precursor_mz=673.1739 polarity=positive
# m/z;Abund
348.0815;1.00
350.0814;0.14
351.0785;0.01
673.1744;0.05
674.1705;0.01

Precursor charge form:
[2M+Na]+
Top-ranked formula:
C14H19N3O2S2
Instrument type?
Bruker timsTOF Pro 2
CE:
20 eV
Collision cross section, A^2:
245.2
